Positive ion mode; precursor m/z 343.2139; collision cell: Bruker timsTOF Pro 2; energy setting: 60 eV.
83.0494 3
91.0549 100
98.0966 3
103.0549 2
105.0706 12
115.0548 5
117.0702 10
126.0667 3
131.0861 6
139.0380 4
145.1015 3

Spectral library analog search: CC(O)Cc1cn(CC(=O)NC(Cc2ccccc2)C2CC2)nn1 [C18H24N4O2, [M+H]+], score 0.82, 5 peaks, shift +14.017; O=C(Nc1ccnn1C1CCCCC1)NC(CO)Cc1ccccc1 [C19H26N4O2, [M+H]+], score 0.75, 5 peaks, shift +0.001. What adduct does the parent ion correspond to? [M+H]+. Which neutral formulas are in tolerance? C14H29F3N4S (+0.4 ppm), C9H27FN10OS (-2.3 ppm), C19H26N4O2 (+3.1 ppm), C12H23FN10O (+7.6 ppm), C24H26N2 (-8.7 ppm); 32 CHNOPSFCl formulas within 10 ppm. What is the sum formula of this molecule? C19H26N4O2. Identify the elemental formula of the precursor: C19H27N4O2+. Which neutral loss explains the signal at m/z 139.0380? C14H22N. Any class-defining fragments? 91.0549 = benzyl/tropylium. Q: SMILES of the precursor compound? COc1nn(C)cc1NC(=O)N1CCC(C)(C)C(c2ccccc2)C1.
